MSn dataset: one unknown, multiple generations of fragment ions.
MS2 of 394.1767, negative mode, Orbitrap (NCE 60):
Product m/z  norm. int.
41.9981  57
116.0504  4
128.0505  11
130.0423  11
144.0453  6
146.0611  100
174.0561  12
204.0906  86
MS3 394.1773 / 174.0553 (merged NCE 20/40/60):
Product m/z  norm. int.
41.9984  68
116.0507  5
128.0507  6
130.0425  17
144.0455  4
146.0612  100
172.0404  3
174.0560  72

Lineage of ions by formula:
C22H24N3O4-, minus C12H16N2O2 gives C10H8NO2-
Ion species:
[M-H]-
Molecular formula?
C22H25N3O4
Inferred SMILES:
COc1ccc(C(=O)N2CCCC2)cc1NC(=O)NC1c2ccccc2CC1O
